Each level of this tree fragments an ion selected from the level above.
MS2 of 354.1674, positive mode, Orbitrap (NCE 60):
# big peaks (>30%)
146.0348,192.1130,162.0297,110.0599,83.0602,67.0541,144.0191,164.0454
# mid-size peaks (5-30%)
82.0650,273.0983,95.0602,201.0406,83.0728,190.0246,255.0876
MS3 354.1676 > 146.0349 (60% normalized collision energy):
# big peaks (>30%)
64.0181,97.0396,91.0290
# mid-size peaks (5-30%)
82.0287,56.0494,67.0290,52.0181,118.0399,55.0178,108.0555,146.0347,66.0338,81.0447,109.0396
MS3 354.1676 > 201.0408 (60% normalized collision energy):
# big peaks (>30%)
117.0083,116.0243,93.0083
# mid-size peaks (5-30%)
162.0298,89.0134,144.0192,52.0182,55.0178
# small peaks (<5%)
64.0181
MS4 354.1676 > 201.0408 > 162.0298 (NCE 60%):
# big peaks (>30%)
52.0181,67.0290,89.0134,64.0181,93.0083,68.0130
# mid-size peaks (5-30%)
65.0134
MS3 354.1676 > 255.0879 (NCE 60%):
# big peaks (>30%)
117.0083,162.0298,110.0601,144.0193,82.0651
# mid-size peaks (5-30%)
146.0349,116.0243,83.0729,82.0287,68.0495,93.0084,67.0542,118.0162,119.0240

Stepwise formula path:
C17H20N7O2+ -(C10H16N4O)-> C7H4N3O+
C17H20N7O2+ -(C8H15N3)-> C9H5N4O2+ -(C2HN)-> C7H4N3O2+
C17H20N7O2+ -(C4H9N3)-> C13H11N4O2+
- Which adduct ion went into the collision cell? [M+H]+
- Chemical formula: C17H19N7O2
- Structure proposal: C1C(n2cc(C)cn2)CCCN1C(=O)c1ccnc2c(C(N)=O)cnn12
